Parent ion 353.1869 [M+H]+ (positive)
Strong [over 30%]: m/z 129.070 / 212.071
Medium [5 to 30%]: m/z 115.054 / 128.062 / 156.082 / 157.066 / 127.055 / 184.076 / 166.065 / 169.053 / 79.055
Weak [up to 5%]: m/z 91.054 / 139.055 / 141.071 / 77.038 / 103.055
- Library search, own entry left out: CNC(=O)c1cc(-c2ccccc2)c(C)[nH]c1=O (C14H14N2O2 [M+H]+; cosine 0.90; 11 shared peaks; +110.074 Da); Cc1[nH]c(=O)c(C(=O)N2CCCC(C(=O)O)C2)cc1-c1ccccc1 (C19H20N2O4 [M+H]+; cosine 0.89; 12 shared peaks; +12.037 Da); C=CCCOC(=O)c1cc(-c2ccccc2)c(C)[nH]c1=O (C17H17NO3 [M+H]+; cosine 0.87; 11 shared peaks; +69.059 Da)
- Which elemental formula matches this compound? C21H24N2O3
- Structurally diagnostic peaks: 77.038 = phenyl
- SMILES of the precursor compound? Cc1[nH]c(=O)c(C(=O)NCCC2CC3CCC2O3)cc1-c1ccccc1
- Which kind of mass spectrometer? Bruker timsTOF Pro 2
- Which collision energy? 60 eV
- CCS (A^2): 184.2
